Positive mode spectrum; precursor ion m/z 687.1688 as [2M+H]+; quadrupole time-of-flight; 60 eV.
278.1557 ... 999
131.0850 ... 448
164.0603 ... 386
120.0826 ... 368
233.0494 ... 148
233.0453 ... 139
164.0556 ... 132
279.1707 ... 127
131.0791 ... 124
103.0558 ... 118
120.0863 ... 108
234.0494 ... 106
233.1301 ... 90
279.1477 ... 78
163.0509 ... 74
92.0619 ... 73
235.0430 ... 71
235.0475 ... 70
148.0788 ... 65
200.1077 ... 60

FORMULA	C16H13N3O6
FRAGMENTS	163.0509 C8H7N2O2+, 92.0619 C7H8+
SMILES	COc1ccc([N+](=O)[O-])c(C(=O)Nc2ccc3c(c2)oc(=O)n3C)c1
